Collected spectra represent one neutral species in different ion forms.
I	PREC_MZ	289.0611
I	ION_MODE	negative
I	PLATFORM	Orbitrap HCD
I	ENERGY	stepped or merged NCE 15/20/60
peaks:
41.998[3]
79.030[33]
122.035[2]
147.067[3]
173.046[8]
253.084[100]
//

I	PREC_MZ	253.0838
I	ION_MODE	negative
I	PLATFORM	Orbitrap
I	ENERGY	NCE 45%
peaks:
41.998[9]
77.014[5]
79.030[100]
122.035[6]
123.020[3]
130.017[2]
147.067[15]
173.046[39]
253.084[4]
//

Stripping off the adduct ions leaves 254.0917 from 289.0611 as [M+Cl]-; 254.0911 from 253.0838 as [M-H]-.
{"formula": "C12H10N6O", "fragments": "from the [M+Cl]- precursor, 253.084 C12H9N6O-; 173.046 C8H5N4O-; 147.067 C7H7N4-; 79.030 C4H3N2-; 41.998 CNO-", "smiles": "n1cncc(C(=O)Nc2ccc3nc(C)nn3c2)c1"}
